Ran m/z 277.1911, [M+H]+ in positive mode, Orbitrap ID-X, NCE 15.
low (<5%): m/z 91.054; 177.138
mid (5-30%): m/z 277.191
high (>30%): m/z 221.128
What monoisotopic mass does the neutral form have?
276.1838
What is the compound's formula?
C16H24N2O2
Precursor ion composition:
C16H25N2O2+
Major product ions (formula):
221.128 C12H17N2O2+
SMILES:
O=C(NC1CCN(Cc2ccccc2)C1)OC(C)(C)C
